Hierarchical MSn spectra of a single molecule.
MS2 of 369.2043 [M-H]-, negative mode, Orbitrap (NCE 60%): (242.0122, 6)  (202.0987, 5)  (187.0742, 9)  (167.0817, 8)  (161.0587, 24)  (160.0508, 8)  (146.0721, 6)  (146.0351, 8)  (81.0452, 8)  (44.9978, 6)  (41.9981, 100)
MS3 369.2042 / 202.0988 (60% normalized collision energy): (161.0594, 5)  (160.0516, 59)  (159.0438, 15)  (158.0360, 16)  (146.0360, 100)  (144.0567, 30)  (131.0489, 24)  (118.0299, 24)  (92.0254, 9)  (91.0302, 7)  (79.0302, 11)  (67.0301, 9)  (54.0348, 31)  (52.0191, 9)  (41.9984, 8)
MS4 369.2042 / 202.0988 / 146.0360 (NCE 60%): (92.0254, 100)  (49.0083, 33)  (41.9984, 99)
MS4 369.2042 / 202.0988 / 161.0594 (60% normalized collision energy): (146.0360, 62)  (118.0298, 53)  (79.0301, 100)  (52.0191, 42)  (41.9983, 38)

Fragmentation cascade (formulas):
C19H25N6O2-, minus C8H13N3O gives C11H12N3O-, minus C4H8 gives C7H4N3O-
C19H25N6O2-, minus C8H13N3O gives C11H12N3O-, minus C3H5 gives C8H7N3O-
formula: C19H26N6O2
smiles: Cc1nn(C)c(C)c1CC(=O)NC1CC(=O)N(C2CC2)C1c1ccnn1C
